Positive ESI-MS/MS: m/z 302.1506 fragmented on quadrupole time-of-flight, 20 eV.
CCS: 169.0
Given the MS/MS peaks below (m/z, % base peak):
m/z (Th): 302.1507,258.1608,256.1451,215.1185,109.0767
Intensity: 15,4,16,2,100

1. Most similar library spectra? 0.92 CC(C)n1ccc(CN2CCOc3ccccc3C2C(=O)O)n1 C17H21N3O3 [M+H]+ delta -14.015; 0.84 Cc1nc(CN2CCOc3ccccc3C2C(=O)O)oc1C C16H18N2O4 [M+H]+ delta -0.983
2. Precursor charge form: [M+H]+
3. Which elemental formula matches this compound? C16H19N3O3
4. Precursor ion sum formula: C16H20N3O3+
5. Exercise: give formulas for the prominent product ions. 258.1608 C15H20N3O+, 256.1451 C15H18N3O+, 109.0767 C6H9N2+
6. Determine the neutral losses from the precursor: CO2 (carbon dioxide) to 258.1608, CH2O2 (formic acid (or H2O + CO)) to 256.1451
7. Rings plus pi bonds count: 9
8. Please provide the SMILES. Cc1cc(CN2CCOc3ccccc3C2C(=O)O)nn1C
